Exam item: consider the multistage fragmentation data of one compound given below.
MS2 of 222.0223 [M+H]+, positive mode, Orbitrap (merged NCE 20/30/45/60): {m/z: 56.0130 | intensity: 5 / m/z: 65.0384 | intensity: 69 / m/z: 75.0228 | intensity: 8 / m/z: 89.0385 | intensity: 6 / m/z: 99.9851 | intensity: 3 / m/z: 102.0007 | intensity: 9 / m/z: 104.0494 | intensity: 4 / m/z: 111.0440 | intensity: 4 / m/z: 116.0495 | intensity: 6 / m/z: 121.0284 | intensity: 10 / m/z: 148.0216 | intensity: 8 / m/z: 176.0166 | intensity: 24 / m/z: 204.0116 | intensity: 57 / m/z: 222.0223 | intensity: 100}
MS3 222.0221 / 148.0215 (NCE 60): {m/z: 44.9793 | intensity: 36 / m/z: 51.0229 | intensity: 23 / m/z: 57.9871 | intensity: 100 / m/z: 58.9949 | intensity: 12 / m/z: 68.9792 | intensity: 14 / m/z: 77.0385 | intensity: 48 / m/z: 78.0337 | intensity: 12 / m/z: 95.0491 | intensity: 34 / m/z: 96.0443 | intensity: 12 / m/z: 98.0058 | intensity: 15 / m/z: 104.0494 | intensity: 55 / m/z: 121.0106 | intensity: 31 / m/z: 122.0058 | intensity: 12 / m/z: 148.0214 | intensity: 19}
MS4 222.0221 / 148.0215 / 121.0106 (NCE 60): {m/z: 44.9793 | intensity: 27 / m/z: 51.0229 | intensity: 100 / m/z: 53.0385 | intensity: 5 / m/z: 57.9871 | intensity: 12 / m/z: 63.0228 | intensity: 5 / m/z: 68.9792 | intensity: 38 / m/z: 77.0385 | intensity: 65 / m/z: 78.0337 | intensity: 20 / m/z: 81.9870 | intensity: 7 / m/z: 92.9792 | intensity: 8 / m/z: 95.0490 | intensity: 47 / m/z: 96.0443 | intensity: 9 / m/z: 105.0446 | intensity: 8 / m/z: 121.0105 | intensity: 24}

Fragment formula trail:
C10H8NO3S+, minus C2H2O3 gives C8H6NS+, minus CHN gives C7H5S+
Q: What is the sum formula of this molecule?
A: C10H7NO3S
Q: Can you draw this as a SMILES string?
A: O=C(O)c1cccc(Oc2nccs2)c1
